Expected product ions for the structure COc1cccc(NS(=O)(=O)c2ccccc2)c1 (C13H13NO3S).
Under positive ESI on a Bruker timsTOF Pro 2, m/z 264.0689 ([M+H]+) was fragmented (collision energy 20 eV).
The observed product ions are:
123.0683; 100 / 122.0601; 40 /
264.0690; 14 / 138.0554; 8 /
95.0490; 8 / 107.0376; 6 /
94.0652; 4 / 93.0570; 2
CCS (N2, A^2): 154.3
